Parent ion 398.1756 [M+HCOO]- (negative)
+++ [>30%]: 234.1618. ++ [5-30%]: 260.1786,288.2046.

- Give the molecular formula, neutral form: C17H27N3O3S
- Deduced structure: CCN(C)Cc1cccc(CNC(=O)CN2CCS(=O)(=O)CC2)c1
- Instrument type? Bruker timsTOF Pro 2
- CE: 40 eV
- CCS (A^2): 195.1
